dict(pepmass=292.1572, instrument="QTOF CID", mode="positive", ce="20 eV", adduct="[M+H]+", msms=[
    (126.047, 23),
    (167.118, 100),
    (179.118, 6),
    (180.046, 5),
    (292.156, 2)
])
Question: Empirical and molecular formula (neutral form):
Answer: C14H18FN5O
Question: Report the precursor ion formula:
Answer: C14H19FN5O+
Question: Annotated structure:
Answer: CCn1nccc1C1OCCC1CNc1ncc(F)cn1
